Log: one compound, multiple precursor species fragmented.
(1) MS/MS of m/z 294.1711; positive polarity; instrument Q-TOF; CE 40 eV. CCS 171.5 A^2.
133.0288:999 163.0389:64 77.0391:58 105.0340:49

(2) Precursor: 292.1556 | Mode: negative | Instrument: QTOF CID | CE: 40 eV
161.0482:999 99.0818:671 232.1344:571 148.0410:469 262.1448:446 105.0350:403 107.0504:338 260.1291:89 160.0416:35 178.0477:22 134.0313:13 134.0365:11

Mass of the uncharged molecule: 293.1638 from 294.1711 as [M+H]+, 293.1629 from 292.1556 as [M-H]-.
Neutral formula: C16H23NO4
Product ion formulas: from the [M-H]- precursor, 262.1448 C15H20NO3-, 232.1344 C14H18NO2-, 161.0482 C9H7NO2-, 148.0410 C8H6NO2-, 99.0818 C6H11O-
Translate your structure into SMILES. CCC(CC)(CO)CNC(=O)c1ccc2c(c1)COCO2
